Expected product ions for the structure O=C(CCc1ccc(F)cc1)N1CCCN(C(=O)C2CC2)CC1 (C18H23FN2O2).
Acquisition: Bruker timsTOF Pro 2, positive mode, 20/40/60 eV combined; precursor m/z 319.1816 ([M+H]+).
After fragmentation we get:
Tall (>30%) at m/z 169.1340 251.1558 319.1817.
Medium (5-30%) at m/z 101.1094 123.0627 126.0914.
CCS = 250.0
